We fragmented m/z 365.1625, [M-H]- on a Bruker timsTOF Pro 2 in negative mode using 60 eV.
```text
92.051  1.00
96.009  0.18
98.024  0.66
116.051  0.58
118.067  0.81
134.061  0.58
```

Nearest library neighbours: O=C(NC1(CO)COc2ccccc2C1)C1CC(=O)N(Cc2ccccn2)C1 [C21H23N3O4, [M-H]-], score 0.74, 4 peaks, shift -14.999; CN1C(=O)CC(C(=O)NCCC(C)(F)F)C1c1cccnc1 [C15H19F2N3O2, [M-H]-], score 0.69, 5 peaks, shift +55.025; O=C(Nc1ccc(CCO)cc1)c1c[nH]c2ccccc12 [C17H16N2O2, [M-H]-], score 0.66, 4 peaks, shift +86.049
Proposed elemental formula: C20H22N4O3
What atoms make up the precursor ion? C20H21N4O3-
Which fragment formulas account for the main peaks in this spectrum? 134.061 C8H8NO-; 118.067 C8H8N-; 116.051 C8H6N-; 98.024 C4H4NO2-; 96.009 C4H2NO2-; 92.051 C6H6N-
What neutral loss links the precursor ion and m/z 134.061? C12H13N3O2
Output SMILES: CN1C(=O)CC(C(=O)NCc2ccc(NC(C)=O)cc2)C1c1cccnc1
